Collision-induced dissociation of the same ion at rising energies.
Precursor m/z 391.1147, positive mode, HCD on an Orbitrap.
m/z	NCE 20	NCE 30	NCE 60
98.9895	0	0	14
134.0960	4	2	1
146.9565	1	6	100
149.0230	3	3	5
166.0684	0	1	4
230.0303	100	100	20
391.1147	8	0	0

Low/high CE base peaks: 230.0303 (C9H12NO2S2+) / 146.9565 (C4H3O2S2+).
Adduct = [M+H]+
Fragments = 230.0303 C9H12NO2S2+, 146.9565 C4H3O2S2+
Formula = C19H22N2O3S2
Smiles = O=C(C1CCCCN1S(=O)(=O)c1cccs1)N1CCc2ccccc2C1
